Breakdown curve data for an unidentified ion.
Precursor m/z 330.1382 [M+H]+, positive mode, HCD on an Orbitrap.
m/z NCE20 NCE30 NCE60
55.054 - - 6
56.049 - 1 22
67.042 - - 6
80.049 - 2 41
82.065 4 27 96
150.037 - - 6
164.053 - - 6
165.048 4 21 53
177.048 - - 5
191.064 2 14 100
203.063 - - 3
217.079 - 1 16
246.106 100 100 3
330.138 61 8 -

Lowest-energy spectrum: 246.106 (C13H16N3S+) on top. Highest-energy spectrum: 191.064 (C10H11N2S+) on top.
1. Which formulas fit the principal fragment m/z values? 246.106 C13H16N3S+, 217.079 C12H13N2S+, 191.064 C10H11N2S+, 165.048 C8H9N2S+, 82.065 C5H8N+, 80.049 C5H6N+, 56.049 C3H6N+
2. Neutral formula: C16H19N5OS
3. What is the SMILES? Cc1nnc(CN2CCN(c3nc4c(C)cccc4s3)CC2)o1
